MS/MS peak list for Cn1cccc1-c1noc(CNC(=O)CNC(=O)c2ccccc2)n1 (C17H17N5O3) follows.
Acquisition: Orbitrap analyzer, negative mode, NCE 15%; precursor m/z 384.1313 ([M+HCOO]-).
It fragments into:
major (30-100%): 338.1247 [C17H16N5O3-]
moderate (5-30%): 232.0716,160.0396
minor (0-5%): 71.0244 [C2H3N2O-]
